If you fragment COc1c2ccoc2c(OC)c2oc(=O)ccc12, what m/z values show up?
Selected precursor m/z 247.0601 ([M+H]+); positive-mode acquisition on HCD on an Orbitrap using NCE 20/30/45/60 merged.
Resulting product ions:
mz:95.0129, rel:9; mz:105.0336, rel:6; mz:133.0287, rel:6; mz:161.0236, rel:16; mz:189.0187, rel:24, ion:C10H5O4+; mz:217.0137, rel:100, ion:C11H5O5+; mz:232.0373, rel:24, ion:C12H8O5+; mz:247.0607, rel:95, ion:C13H11O5+
